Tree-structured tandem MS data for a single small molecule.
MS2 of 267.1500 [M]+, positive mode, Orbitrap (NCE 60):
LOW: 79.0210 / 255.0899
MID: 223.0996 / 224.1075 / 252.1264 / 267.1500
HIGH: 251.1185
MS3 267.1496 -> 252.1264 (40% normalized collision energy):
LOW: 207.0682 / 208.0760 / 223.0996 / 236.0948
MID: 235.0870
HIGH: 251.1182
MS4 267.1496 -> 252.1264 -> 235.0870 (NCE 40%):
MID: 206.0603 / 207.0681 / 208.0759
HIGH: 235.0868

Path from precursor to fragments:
C17H19N2O+ -(CH3)-> C16H16N2O+ -(CH5)-> C15H11N2O+
1. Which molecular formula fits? C17H19N2O+
2. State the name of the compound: 3,6-bis(dimethylamino)xanthylium
3. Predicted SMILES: CN(C)c1ccc2cc3ccc(=[N+](C)C)cc-3oc2c1
